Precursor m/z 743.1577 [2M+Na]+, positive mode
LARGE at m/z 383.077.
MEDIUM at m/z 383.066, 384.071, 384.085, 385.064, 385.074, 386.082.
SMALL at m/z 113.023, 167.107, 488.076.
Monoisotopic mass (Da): 360.0852. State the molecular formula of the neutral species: C16H16ClF3N2O2. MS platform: Bruker timsTOF Pro 2. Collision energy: stepped 20/40/60 eV.
